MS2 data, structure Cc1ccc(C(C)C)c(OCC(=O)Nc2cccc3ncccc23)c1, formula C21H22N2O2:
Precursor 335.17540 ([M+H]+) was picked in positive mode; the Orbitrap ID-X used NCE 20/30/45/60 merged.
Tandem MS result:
Large [>30%]: 185.07093 [C11H9N2O+],335.17469 [C21H23N2O2+]
Medium [5-30%]: 157.07592 [C10H9N2+],187.09780,145.07583 [C9H9N2+],143.07283 [C10H9N+]
Small [<5%]: 161.08204,144.06809 [C9H8N2+]
